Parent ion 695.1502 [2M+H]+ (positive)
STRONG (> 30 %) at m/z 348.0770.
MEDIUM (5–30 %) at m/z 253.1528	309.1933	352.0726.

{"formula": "C13H18ClN3O4S", "precursor_ion": "C26H37Cl2N6O8S2+", "instrument": "Bruker timsTOF Pro 2", "collision_energy": "20 eV", "ccs": "241.6"}
